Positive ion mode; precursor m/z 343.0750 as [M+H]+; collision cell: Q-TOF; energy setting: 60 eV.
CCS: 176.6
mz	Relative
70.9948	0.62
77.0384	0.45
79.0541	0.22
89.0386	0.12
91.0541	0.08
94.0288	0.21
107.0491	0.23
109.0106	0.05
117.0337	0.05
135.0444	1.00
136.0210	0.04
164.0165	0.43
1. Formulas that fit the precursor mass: C17H14N2O4S (+0.9 ppm), C15H13F3N2O2S (+8.0 ppm), C12H17ClF6S (+9.8 ppm); 111 CHNOPSFCl formulas within 10 ppm
2. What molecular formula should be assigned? C17H14N2O4S
3. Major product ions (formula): 164.0165 C8H6NOS+, 135.0444 C8H7O2+, 117.0337 C8H5O+, 107.0491 C7H7O+, 91.0541 C7H7+, 89.0386 C7H5+, 79.0541 C6H7+, 77.0384 C6H5+
4. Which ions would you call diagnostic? 91.0541 = benzyl/tropylium; 77.0384 = phenyl
5. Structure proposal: O=C(Cc1csc(-c2ccoc2)n1)NCc1cccc(C(=O)O)c1
